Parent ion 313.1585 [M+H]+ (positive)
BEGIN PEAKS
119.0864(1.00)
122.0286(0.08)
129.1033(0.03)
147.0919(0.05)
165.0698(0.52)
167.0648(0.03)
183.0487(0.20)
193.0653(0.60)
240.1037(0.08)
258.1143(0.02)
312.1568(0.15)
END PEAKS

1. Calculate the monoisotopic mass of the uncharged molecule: 312.1508
2. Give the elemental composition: C15H24N2O3S
3. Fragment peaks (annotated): 183.0487 C9H11O2S+; 129.1033 C6H13N2O+; 122.0286 C3H8NO2S+; 119.0864 C9H11+
4. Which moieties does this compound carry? amide; sulfonamide; benzene ring
5. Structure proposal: CCNC(=O)CN(CC)S(=O)(=O)c1c(C)cc(C)cc1C
6. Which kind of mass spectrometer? Bruker timsTOF Pro 2
7. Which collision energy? 20 eV
8. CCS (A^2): 169.9
